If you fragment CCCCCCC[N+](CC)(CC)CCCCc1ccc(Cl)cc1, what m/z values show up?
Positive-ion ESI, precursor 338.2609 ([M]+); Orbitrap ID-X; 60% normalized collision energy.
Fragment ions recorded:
**over 30%** 86.096 [C5H12N+],125.015 [C7H6Cl+]
**5 to 30%** 57.070 [C4H9+],72.081 [C4H10N+],74.096 [C4H12N+],156.175 [C10H22N+],172.206 [C11H26N+],224.121 [C13H19ClN+]
**up to 5%** 41.039 [C3H5+],58.065,170.191 [C11H24N+],240.152 [C14H23ClN+]
